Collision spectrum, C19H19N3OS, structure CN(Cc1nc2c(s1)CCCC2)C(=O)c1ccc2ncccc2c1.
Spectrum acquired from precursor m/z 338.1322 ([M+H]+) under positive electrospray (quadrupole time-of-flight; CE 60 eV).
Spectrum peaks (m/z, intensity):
m/z 91.0548  12, 97.0109  7, 101.0390  15, 102.0461  8, 103.0541  8, 111.0268  23, 112.0216  8 "C5H6NS+", 112.0342  10, 128.0497  100 "C9H6N+", 129.0574  94 "C9H7N+", 152.0533  69 "C8H10NS+", 156.0455  14 "C10H6NO+", 157.0761  10 "C10H9N2+", 181.0799  8 "C9H13N2S+", 185.0700  9 "C11H9N2O+", 187.0864  8 "C11H11N2O+"
